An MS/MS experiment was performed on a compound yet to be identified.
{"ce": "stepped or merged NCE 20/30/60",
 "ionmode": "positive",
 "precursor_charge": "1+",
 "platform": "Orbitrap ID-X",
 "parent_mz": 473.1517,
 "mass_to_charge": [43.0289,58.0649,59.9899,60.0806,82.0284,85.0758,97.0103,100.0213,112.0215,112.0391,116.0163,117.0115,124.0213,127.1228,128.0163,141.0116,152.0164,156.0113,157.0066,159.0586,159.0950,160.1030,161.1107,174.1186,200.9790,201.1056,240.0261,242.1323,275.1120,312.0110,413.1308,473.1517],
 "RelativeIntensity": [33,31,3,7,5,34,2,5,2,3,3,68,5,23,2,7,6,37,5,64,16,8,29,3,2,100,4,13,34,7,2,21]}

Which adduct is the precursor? [M+H]+. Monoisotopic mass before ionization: 472.1450. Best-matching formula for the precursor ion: C19H29N4O6S2+. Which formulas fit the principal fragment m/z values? 201.1056 C9H17N2OS+, 159.0586 C6H11N2OS+, 117.0115 C3H5N2OS+. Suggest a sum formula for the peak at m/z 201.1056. C9H17N2OS+. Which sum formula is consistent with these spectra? C19H28N4O6S2. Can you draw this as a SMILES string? C12SCC(COC(C)=O)=C(C(=O)O)N1C(=O)C2NC(=O)CSC(=NC(C)C)NC(C)C. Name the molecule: Cefathiamidine.
